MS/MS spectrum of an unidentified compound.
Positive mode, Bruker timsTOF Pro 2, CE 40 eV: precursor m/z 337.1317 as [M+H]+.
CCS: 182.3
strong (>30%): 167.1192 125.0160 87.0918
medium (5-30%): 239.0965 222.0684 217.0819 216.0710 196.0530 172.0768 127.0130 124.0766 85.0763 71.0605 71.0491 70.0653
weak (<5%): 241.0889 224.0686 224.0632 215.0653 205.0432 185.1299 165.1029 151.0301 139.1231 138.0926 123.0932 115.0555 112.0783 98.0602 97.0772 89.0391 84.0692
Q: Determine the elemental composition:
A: C17H21ClN2O3
Q: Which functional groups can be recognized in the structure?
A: amide; alcohol; benzene ring; piperazine; aryl chloride
Q: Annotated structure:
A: O=C(Cc1ccc(Cl)cc1)N1CCN(C(=O)C2(O)CCC2)CC1
